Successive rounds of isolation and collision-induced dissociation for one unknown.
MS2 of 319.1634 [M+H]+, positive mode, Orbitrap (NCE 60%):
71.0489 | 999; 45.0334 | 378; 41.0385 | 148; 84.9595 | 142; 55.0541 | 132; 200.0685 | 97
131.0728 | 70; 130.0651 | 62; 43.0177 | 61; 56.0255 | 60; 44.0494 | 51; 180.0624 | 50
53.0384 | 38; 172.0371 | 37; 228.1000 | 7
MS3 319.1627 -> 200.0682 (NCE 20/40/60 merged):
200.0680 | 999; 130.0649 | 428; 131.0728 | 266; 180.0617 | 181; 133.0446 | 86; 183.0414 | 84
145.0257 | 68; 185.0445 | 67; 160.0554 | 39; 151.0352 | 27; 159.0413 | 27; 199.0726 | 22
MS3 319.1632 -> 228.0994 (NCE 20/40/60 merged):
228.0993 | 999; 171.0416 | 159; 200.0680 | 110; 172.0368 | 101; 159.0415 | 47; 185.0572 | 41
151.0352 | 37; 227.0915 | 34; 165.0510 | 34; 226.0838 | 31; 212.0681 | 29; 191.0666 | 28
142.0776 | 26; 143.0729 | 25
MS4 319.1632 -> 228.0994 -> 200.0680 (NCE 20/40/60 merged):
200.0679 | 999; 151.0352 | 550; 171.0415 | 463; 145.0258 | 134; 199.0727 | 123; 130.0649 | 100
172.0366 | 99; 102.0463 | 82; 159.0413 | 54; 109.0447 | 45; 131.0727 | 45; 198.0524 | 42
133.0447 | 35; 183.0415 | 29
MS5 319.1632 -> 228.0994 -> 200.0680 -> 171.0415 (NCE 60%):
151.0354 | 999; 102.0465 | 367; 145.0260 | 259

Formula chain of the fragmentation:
C15H22F3N2O2+ -(C5H13NO2)-> C10H9F3N+
C15H22F3N2O2+ -(C3H9NO2)-> C12H13F3N+ -(C2H4)-> C10H9F3N+ -(CH3N)-> C9H6F3+
Formula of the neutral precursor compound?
C15H21F3N2O2
Compound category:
Benzenoids > Benzene and substituted derivatives > Trifluoromethylbenzenes
Give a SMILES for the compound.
COCCCCC(=NOCCN)c1ccc(C(F)(F)F)cc1
Compound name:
fluvoxamine
